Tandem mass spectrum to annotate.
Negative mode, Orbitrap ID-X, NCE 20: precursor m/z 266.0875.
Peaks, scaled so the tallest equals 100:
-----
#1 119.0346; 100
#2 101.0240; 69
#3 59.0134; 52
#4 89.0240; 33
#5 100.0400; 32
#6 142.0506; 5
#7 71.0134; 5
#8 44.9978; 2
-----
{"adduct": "[M+HCOO]-", "formula": "C8H15NO6", "smiles": "CC(=O)NC1C(O)OC(CO)C(O)C1O"}
